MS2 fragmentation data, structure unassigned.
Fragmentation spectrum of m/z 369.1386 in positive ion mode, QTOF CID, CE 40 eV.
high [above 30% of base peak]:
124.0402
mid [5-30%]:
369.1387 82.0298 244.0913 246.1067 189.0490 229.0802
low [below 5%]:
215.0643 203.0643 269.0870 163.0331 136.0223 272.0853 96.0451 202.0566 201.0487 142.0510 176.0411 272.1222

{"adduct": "[M+H]+", "formula": "C19H20N4O2S", "rdbe": "12", "smiles": "Cc1noc(C)c1C(=O)N1CCC(c2nc(-c3ccncc3)cs2)CC1"}
